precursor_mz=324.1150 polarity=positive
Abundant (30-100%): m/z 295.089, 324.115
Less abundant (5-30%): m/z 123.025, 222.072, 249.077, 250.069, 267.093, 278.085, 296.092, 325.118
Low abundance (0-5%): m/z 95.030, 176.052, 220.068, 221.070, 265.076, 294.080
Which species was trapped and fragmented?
[M+H]+
Possible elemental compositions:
C12H22ClN3O3S (+2.1 ppm), C18H14FN3O2 (+2.2 ppm), C9H21Cl2F2N5O (-4.3 ppm), C13H12F3N7 (-9.0 ppm); 55 CHNOPSFCl formulas within 10 ppm
Neutral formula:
C18H14FN3O2
Which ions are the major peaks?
295.089 C17H12FN2O2+; 294.080 C17H11FN2O2+; 278.085 C17H11FN2O+; 267.093 C16H12FN2O+; 265.076 C16H10FN2O+; 95.030 C6H4F+
Rings/DBs:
13
Groups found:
lactam; phenol; benzene ring; pyrazole; aryl fluoride
Assigned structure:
CN1C(=O)c2[nH]nc(-c3ccccc3O)c2C1c1ccc(F)cc1
MS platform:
Bruker timsTOF Pro 2
CE:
20/40/60 eV combined
CCS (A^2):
171.7
